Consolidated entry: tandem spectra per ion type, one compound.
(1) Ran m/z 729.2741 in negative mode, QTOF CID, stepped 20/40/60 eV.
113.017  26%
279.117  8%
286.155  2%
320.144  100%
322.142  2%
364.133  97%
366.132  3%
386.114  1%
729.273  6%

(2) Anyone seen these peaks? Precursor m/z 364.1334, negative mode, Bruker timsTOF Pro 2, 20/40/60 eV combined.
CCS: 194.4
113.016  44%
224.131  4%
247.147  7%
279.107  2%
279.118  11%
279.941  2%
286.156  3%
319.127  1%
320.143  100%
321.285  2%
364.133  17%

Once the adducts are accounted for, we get 365.1407 from 729.2741 as [2M-H]-; 365.1407 from 364.1334 as [M-H]-.
{"formula": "C17H23N3O4S", "fragments": "from the [M-H]- precursor, 320.143 C16H22N3O2S-", "smiles": "C1C(=O)N(C2CCCCCC2)CC1C(=O)NCc1nc(C(=O)O)cs1", "name": "2-{[(1-cycloheptyl-5-oxopyrrolidin-3-yl)formamido]methyl}-1,3-thiazole-4-carboxylic acid"}
